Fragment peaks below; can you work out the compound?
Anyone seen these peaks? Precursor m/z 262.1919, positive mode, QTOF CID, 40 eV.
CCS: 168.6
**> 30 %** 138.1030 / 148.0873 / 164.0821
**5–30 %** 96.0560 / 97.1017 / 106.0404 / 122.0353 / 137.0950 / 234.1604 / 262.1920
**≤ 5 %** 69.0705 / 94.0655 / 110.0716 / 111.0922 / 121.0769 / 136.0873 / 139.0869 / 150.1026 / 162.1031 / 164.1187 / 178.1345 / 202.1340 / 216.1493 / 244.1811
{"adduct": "[M+H]+", "formula": "C15H23N3O", "smiles": "CC(C)(C(=O)Nc1cc2n(n1)CCCC2)C1CCC1"}
